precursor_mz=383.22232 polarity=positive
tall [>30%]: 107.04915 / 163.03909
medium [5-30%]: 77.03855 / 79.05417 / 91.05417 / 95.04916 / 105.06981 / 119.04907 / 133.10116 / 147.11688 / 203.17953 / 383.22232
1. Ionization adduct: [M+H]+
2. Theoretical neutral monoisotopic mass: 382.2144
3. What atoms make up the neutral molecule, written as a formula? C24H30O4
4. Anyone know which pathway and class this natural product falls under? Shikimates and Phenylpropanoids > Coumarins > Simple coumarins
5. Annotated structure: C=C1CCC2C(C)(C)C(O)CCC2(C)C1COc1ccc2ccc(=O)oc2c1
6. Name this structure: Gummosin
7. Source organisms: Ferula assa-foetida, Ferula kokanica, Ferula sinaica and 21 more
8. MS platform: Orbitrap ID-X, MSn scans merged into one pseudo-MS2
9. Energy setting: merged NCE 20/30/40/60
